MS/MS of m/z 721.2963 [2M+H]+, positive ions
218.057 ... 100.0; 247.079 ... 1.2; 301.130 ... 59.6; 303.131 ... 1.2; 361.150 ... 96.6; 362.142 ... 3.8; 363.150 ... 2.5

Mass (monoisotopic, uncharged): 360.1434
What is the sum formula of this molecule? C17H20N4O5
Assigned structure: CC(=O)OC1CCN(C(=O)c2cnc3c(c2)c(=O)n(C)c(=O)n3C)CC1
What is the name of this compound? 1-{1,3-dimethyl-2,4-dioxo-1H,2H,3H,4H-pyrido[2,3-d]pyrimidine-6-carbonyl}piperidin-4-yl acetate
MS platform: Bruker timsTOF Pro 2
CE: stepped 20/40/60 eV
Collision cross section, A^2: 268.7
